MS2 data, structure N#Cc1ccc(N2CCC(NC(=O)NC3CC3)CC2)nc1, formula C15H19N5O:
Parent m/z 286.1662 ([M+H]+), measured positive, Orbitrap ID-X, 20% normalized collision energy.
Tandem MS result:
[58.0651, 66] / [132.0556, 12] / [186.1025, 36] / [203.1290, 16] / [229.1083, 100] / [286.1663, 11]
